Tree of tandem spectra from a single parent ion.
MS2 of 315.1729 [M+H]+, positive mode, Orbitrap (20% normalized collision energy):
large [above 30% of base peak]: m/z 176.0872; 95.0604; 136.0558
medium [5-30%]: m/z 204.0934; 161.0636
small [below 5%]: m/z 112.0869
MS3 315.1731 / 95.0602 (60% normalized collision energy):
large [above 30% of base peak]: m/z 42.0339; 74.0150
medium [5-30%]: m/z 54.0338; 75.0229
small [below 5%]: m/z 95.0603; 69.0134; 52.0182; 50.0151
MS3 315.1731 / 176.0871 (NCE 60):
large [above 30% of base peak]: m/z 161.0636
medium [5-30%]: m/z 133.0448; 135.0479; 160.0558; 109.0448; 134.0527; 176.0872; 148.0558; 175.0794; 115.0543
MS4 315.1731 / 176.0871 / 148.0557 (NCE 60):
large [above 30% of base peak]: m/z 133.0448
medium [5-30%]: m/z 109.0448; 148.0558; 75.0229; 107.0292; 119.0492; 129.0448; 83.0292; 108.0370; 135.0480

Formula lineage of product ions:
C16H20FN6+, minus C11H13FN4 gives C5H7N2+
- What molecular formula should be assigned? C16H19FN6
- Annotated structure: Cn1cc(CNC(C)c2nnn(-c3ccc(F)cc3)c2C)cn1
